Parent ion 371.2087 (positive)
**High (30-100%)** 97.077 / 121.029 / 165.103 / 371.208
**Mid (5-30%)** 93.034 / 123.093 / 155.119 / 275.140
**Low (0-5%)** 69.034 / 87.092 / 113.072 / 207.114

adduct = [M+H]+
neutral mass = 370.2005
formula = C20H26N4O3
precursor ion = C20H27N4O3+
smiles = Cc1cc(C)n(C(C)CC(=O)N2CCN(C(=O)c3ccc(O)cc3)CC2)n1
instrument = Bruker timsTOF Pro 2
collision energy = stepped 20/40/60 eV
ccs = 186.3
